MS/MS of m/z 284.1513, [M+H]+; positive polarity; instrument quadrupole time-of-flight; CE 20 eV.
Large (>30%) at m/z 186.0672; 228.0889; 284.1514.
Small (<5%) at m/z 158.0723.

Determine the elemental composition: C15H17N5O. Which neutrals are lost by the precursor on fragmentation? C4H8 (butene) to 228.0889. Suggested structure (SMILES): Cc1nnc(-c2ccc(-c3nc(C(C)(C)C)no3)cc2)[nH]1.
